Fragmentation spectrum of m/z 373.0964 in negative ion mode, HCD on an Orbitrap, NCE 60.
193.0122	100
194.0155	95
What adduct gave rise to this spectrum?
[M+Cl]-
Give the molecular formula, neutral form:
C19H18N2O4
Which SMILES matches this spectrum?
COc1cc(OC)cc(C(=O)NCc2cncc(-c3ccco3)c2)c1
